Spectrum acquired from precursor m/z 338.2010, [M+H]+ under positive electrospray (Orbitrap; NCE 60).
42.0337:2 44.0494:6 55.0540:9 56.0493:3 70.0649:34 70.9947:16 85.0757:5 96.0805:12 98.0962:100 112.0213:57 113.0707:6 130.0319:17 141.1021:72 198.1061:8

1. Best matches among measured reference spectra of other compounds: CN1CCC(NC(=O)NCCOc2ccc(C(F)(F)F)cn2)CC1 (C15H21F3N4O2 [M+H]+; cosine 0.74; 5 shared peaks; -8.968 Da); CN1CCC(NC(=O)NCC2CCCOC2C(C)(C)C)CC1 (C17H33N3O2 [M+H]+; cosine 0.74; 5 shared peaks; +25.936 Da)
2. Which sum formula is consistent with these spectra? C16H27N5OS
3. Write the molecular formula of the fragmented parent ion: C16H28N5OS+
4. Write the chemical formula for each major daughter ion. 141.1021 C7H13N2O+, 112.0213 C5H6NS+, 98.0962 C6H12N+, 96.0805 C6H10N+, 70.0649 C4H8N+
5. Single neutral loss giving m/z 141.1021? C9H15N3S
6. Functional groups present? tertiary amine; urea; piperidine; piperazine; thiazole
7. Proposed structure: Cc1nc(CN2CCN(C(=O)NC3CCN(C)CC3)CC2)cs1
